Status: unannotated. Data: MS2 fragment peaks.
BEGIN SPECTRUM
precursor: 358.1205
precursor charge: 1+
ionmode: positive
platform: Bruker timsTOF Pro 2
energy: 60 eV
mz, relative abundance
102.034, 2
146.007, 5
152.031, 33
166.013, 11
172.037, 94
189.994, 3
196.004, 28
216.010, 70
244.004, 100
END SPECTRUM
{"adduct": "[M+H]+", "formula": "C16H18F3N3OS", "smiles": "c1cc2c(C)c(C(=O)N3CCC(CNC)C3)sc2nc1C(F)(F)F"}
